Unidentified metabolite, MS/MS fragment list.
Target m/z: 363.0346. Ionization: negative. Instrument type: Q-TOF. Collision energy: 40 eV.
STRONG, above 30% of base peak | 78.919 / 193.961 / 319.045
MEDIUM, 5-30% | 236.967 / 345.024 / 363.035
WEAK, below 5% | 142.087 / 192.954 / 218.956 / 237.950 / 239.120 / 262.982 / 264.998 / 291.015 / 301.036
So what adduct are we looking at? [M-H]-
List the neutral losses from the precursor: CO2 (carbon dioxide) to 319.045
Suggest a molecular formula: C16H17BrN2O3
Structure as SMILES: O=C(O)CC1CCN(C(=O)c2cc3cc(Br)ccc3[nH]2)CC1
Exam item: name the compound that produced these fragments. 2-[1-(5-bromo-1H-indole-2-carbonyl)piperidin-4-yl]acetic acid
